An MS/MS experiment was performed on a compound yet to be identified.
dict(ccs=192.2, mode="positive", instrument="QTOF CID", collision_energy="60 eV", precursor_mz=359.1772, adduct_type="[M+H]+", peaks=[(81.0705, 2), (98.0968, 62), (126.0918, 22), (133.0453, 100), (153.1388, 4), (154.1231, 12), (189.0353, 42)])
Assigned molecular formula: C20H23FN2O3. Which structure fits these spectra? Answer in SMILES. O=C(NCCCN1CCCCCC1=O)c1ccc(-c2ccc(F)cc2)o1.
